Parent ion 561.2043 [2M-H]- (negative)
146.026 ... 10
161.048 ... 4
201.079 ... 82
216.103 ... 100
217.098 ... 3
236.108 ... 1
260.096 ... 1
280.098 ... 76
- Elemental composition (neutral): C14H16FNO4
- Annotate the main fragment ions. 216.103 C13H14NO2-, 161.048 C9H7NO2-
- SMILES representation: COc1ccc(C(=O)N(CC(=O)O)CC2CC2)c(F)c1
- Instrument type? Bruker timsTOF Pro 2
- Which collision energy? 40 eV
- Collision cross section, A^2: 228.0
